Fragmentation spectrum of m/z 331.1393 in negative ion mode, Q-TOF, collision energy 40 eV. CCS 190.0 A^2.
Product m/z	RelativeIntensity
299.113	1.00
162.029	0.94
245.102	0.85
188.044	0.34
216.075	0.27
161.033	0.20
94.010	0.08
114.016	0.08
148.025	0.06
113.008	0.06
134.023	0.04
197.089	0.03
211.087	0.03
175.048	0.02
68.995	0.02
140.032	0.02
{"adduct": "[M-H]-", "formula": "C14H19F3N4O2", "neutral_losses": "CH4O (methanol) to 299.113", "smiles": "COCCC(=O)N1CCC(Nc2ccc(C(F)(F)F)nn2)CC1"}
